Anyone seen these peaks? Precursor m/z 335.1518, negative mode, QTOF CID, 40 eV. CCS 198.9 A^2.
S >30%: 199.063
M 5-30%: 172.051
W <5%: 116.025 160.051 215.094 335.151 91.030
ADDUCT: [M-H]-
FORMULA: C19H20N4O2
FRAGMENTS: 199.063 C10H7N4O-; 172.051 C9H6N3O-
SMILES: COc1ccc(CNc2ccc(-c3nc(C)cc(=O)[nH]3)cn2)cc1C
